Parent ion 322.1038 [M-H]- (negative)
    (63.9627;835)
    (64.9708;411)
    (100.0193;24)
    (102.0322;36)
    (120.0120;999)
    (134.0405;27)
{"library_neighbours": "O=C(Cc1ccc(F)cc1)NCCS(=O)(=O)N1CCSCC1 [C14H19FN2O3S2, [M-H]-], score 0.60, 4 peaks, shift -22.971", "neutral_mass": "323.1104", "formula": "C15H18FN3O2S", "fragments": "120.0120 C3H6NO2S-, 64.9708 HO2S-, 63.9627 O2S-", "rdbe": "8", "smiles": "N#Cc1ccc(CN2CCC(S(=O)(=O)NC3CC3)C2)c(F)c1", "name": "1-[(4-cyano-2-fluorophenyl)methyl]-N-cyclopropylpyrrolidine-3-sulfonamide", "instrument": "Bruker timsTOF Pro 2", "collision_energy": "40 eV", "ccs": "175.8"}
